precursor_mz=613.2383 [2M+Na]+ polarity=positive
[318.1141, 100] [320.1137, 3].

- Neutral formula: C15H21NO3S
- What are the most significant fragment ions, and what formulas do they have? 318.1141 C15H21NNaO3S+
- MS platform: Bruker timsTOF Pro 2
- Collision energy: 40 eV
- Collision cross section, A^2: 236.8
